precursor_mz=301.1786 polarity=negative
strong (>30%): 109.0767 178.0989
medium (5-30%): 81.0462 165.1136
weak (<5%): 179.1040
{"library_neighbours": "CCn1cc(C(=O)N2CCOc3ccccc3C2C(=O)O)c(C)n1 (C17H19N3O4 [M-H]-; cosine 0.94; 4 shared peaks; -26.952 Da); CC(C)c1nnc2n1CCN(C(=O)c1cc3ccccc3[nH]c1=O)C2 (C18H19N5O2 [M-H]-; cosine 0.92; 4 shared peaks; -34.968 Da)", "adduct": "[M-H]-", "neutral_mass": "302.1855", "candidate_formulas": "C17H25F3O (+0.4 ppm), C15H22N6O (+1.2 ppm), C15H30N2S2 (+2.8 ppm), C10H22F4N6 (+5.5 ppm), C14H26N2O5 (+5.6 ppm); 16 CHNOPSFCl formulas within 10 ppm", "formula": "C15H22N6O", "smiles": "CCCc1cc(C(=O)N2CCn3c(nnc3C(C)C)C2)[nH]n1", "instrument": "Bruker timsTOF Pro 2", "collision_energy": "40 eV", "ccs": "195.3"}
